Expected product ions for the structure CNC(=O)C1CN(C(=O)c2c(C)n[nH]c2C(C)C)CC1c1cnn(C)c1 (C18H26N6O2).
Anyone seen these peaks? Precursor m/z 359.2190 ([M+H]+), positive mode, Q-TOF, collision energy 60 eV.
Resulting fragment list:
- big peaks, over 30%: 95.0606, 123.0558, 136.0636, 151.0874
- mid-size peaks, 5 to 30%: 83.0606, 123.0920, 133.0759, 136.0870
Collision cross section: 189.7
